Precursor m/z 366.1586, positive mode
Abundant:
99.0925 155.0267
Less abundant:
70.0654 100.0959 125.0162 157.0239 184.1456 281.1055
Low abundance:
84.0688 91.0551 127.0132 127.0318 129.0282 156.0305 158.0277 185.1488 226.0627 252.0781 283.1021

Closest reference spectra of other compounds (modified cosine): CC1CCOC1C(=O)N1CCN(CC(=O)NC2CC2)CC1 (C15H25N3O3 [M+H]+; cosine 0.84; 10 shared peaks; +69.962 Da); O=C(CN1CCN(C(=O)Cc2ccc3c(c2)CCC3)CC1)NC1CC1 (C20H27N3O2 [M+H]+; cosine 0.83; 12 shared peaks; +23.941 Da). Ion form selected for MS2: [M+H]+. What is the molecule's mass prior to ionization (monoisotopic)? 365.1506. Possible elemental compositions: C18H24ClN3O3 (+1.9 ppm), C17H24N3O4P (+2.4 ppm), C17H21F2N5S (+7.5 ppm), C19H27NO2S2 (+8.2 ppm); 73 CHNOPSFCl formulas within 10 ppm. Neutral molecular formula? C18H24ClN3O3. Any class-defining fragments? 125.0162 = chlorobenzyl. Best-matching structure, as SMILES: N1(CC(=O)NC2CC2)CCN(C(=O)Cc2cc(Cl)ccc2OC)CC1. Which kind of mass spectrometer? Bruker timsTOF Pro 2. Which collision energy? 40 eV. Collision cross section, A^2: 189.7.
